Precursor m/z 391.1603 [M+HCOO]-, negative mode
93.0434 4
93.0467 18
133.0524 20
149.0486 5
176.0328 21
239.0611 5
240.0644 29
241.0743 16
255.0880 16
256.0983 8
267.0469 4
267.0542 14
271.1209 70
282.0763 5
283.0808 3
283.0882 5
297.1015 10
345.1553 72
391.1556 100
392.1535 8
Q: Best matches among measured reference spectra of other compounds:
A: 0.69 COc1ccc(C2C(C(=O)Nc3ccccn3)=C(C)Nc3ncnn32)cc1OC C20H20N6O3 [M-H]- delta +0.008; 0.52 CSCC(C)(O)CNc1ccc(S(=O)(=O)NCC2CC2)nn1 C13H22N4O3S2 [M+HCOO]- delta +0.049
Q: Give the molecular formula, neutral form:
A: C15H21F3N4O2
Q: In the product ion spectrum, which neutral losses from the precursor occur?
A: CH2O2 (formic acid from the adduct) to 345.1553
Q: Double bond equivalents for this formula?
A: 6
Q: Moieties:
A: secondary amine; urea; pyridine; piperidine; trifluoromethyl
Q: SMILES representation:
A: O=C(NCc1ccc(OCC(F)(F)F)nc1)NCC1CCNCC1
Q: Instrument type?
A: Bruker timsTOF Pro 2
Q: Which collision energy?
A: 20/40/60 eV combined
Q: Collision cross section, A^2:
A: 196.6
